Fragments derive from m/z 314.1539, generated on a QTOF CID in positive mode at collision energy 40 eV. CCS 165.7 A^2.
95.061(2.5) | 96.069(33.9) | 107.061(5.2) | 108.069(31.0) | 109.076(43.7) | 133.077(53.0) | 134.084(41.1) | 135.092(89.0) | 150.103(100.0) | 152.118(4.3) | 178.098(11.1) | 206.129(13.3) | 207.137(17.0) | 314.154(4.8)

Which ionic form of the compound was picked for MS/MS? [M+H]+. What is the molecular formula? C14H23N3O3S. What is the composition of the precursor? C14H24N3O3S+. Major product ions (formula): 206.129 C11H16N3O+, 150.103 C8H12N3+, 135.092 C8H11N2+, 134.084 C8H10N2+, 133.077 C8H9N2+, 109.076 C6H9N2+, 108.069 C6H8N2+, 96.069 C5H8N2+. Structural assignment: CCCS(=O)(=O)C(C)C(=O)NC1CCc2nc(C)cn2C1.
